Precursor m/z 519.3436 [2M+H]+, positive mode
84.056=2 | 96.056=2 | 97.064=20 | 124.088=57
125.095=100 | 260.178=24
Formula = C15H21N3O
Precursor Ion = C30H43N6O2+
Fragments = 260.178 C15H22N3O+; 124.088 C6H10N3+
Smiles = CCc1ccc(C)cc1OCc1nnc(C)n1CC
Instrument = Bruker timsTOF Pro 2
Collision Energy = 60 eV
Ccs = 232.7
